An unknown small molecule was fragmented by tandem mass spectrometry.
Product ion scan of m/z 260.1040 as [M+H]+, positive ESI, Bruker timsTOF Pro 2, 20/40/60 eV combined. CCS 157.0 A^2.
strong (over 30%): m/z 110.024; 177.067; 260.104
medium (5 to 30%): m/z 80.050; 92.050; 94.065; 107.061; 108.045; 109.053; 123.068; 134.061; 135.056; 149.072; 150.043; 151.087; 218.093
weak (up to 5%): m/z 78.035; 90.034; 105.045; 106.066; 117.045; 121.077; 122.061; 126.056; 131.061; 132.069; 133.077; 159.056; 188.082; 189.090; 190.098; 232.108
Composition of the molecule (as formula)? C13H13N3O3
Suggested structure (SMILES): Cc1cnc2c(c1)N(C(=O)c1cc(C)on1)CCO2
